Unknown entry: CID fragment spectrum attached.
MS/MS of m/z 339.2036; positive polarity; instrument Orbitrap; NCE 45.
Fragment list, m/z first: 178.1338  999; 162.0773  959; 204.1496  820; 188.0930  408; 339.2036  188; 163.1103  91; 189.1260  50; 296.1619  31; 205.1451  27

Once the [M+H]+ adduct is accounted for, M = 339.2036 - 1.0073 = 338.1963 Da.
There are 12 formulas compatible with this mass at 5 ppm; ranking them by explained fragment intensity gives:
C17H22N8 -1.2 ppm, 100%
C14H23FN8O -4.6 ppm, 99%
C16H26N4O4 +2.7 ppm, 59%
C9H23F5N8 -0.8 ppm, 30%
C19H25F3N2 -2.0 ppm, 1%
Top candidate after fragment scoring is C17H22N8 at -1.2 ppm with RDBE 11.
Given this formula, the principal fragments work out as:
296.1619 C15H18N7+, loss of C2H5N
204.1496 C12H18N3+, loss of C5H5N5
189.1260 C11H15N3+, loss of C6H8N5
188.0930 C9H10N5+, loss of C8H13N3
178.1338 C10H16N3+, loss of C7H7N5
163.1103 C9H13N3+, loss of C8H10N5
162.0773 C7H8N5+, loss of C10H15N3
The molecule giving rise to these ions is C1CN(c2ncnc3[nH]ncc23)CCN1c1ccc(C(C)(C)C)nn1 (C17H22N8).
